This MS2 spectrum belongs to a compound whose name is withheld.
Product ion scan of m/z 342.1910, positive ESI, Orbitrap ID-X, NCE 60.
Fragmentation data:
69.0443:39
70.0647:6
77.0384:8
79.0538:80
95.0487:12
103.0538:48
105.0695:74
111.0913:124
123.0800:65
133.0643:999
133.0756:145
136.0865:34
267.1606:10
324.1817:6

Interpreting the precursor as [M+H]+ gives M = 342.1910 - 1.0073, i.e. 341.1837 Da.
Mass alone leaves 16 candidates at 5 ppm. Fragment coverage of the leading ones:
C17H27NO6 -0.3 ppm, 78%
C18H31NOS2 -2.9 ppm, 78%
C18H23N5O2 -4.3 ppm, 100%
Result: C18H23N5O2 explains the most MS/MS signal at -4.3 ppm, RDBE 10.
Subformula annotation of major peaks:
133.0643 C9H9O+, loss of C9H15N5O
105.0695 C8H9+, loss of C10H15N5O2
103.0538 C8H7+, loss of C10H17N5O2
79.0538 C6H7+, loss of C12H17N5O2
Annotation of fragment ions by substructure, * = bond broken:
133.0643 *C(=O)c1ccc(CC)cc1
105.0695 *c1ccc(CC)cc1
103.0538 *c1ccc(CC)cc1
79.0538 *c1ccc(*)cc1
Assigned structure CCc1ccc(C(=O)NCc2nc(OC)nc(N3CCCC3)n2)cc1; molecular formula C18H23N5O2.
